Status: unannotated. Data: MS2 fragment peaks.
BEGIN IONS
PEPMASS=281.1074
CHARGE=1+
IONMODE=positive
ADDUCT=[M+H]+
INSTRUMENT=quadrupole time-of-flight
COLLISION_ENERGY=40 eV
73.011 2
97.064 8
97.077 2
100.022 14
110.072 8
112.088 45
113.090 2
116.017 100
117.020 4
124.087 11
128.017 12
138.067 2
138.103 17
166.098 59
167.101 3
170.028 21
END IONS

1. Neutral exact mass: 280.0994
2. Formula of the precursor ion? C12H17N4O2S+
3. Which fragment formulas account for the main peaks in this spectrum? 170.028 C7H8NO2S+, 166.098 C8H12N3O+, 138.103 C7H12N3+, 128.017 C5H6NOS+, 124.087 C6H10N3+, 116.017 C4H6NOS+, 112.088 C5H10N3+, 100.022 C4H6NS+
4. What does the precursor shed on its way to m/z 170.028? C5H9N3
5. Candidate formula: C12H16N4O2S
6. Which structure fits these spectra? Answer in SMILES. Cc1csc(=O)n1CCC(=O)N(C)c1ccn(C)n1
